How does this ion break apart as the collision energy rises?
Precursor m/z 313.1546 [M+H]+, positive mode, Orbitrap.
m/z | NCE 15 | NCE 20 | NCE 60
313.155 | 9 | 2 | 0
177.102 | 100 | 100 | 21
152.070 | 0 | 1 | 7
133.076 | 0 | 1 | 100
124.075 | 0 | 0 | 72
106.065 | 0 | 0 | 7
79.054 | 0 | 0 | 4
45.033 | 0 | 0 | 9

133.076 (C8H9N2+) becomes the base peak at high energy, while 177.102 (C10H13N2O+) holds that role at low energy.
fragments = 177.102 C10H13N2O+; 133.076 C8H9N2+; 124.075 C7H10NO+
formula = C18H20N2O3
smiles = COc1ccc2c(c1)OCCN(C(=O)c1ncc(C)cc1C)C2
